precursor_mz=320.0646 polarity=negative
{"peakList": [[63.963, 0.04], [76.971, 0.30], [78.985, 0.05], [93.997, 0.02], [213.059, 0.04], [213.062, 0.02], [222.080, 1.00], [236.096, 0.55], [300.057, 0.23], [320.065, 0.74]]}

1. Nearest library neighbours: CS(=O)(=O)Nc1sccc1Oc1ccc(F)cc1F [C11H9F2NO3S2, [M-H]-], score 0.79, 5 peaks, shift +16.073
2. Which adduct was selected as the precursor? [M-H]-
3. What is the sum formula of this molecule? C12H17ClFN3O2S
4. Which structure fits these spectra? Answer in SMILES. Fc1cc(Cl)cnc1N1CCCC(CNS(C)(=O)=O)C1
5. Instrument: Bruker timsTOF Pro 2
6. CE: 20 eV
7. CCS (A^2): 176.5
